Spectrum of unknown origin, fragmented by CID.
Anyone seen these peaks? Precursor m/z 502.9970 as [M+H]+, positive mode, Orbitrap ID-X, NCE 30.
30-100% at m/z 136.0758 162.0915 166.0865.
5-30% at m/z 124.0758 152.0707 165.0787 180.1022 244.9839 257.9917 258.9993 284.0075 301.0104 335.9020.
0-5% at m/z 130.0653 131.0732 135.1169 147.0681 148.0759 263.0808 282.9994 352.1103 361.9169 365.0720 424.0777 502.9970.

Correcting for [M+H]+, the parent compound comes out at 502.9970 - 1.0073 = 501.9897 Da.
Allowing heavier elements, C22H20Br2N2O2 fits at +1.1 ppm (RDBE 13).
Key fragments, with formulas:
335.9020 C13H8Br2N+, loss of C9H13NO2
166.0865 C9H12NO2+, loss of C13H9Br2N
162.0915 C10H12NO+, loss of C12H9Br2NO
152.0707 C8H10NO2+, loss of C14H11Br2N
136.0758 C8H10NO+, loss of C14H11Br2NO
Possible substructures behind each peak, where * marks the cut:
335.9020 *Cn1c2ccc(Br)cc2c2cc(Br)ccc21
166.0865 *C(O)CNc1cccc(OC)c1
162.0915 *CC(*)CNc1cccc(OC)c1
152.0707 *Oc1cccc(NCC(*)O)c1
The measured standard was P7C3-OMe (C22H20Br2N2O2), SMILES COc1cccc(NCC(O)Cn2c3ccc(Br)cc3c3cc(Br)ccc32)c1.
